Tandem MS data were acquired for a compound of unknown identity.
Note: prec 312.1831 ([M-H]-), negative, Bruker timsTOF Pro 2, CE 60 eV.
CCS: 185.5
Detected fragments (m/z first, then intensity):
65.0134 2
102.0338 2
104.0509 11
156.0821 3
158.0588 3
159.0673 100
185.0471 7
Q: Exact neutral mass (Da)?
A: 313.1903
Q: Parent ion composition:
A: C17H22N5O-
Q: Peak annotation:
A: 185.0471 C9H5N4O-; 159.0673 C8H7N4-
Q: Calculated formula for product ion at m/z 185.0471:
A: C9H5N4O-
Q: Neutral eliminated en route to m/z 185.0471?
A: C8H17N
Q: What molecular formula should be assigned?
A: C17H23N5O
Q: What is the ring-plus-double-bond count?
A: 9
Q: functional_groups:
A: amide, tertiary amine, pyridine, piperidine, pyrazole
Q: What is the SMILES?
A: CC(C)N1CCC(C(=O)Nc2cc(-c3ccncc3)n[nH]2)CC1
